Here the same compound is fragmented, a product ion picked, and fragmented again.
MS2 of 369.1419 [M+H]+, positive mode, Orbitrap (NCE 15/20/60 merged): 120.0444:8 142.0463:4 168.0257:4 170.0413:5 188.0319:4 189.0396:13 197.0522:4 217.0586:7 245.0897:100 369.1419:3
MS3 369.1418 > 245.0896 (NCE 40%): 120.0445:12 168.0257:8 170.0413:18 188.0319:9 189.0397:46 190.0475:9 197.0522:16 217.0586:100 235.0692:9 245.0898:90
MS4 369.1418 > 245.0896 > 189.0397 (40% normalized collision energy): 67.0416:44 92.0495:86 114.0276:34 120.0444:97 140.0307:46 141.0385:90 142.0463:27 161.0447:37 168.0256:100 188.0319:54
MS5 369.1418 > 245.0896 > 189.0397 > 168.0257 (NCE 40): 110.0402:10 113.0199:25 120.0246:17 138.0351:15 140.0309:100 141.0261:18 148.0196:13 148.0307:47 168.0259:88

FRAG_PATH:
C18H20F3N2O3+ -(C7H8O2)-> C11H12F3N2O+ -(C3H6N)-> C8H6F3NO+ -(FH2)-> C8H4F2NO+
Q: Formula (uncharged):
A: C18H19F3N2O3
Q: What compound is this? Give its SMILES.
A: COc1ccc(OCCCn2nc(C3CC3)cc(C(F)(F)F)c2=O)cc1
